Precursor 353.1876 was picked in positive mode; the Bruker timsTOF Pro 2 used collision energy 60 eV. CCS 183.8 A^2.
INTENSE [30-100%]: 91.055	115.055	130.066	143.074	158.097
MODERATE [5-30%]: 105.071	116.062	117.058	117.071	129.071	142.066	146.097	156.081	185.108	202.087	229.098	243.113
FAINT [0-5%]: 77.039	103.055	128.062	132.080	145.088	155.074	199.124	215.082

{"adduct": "[M+H]+", "neutral_mass": "352.1787", "precursor_ion": "C21H25N2O3+", "diagnostic_ions": "91.055 = benzyl/tropylium", "formula": "C21H24N2O3", "groups": "alcohol, tertiary amine, carbamate, benzene ring", "smiles": "O=C1OCCN1c1cccc2c1CCN(CC(O)Cc1ccccc1)C2"}
